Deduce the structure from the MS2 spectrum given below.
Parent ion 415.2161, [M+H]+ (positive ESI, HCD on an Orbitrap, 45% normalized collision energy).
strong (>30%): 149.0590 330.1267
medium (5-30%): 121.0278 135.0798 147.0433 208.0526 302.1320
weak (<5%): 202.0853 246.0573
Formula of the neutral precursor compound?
C22H30N4O2S
Assigned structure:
C1CCN(Cc2csc(N3CCN(C(=O)c4ccc(OCC)cc4)CC3)n2)CC1
Which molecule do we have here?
1-(4-ETHOXYBENZOYL)-4-{4-[(PIPERIDIN-1-YL)METHYL]-1,3-THIAZOL-2-YL}PIPERAZINE
